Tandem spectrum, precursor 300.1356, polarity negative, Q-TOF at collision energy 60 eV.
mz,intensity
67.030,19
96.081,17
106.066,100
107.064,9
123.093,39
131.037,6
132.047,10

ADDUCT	[M-H]-
PRECURSOR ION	C16H18N3O3-
FORMULA	C16H19N3O3
RDBE	9
GROUPS	carboxylic acid; amide; benzene ring; pyrazole
SMILES	CC(C)Cn1cc(C(=O)Nc2ccccc2CC(=O)O)cn1
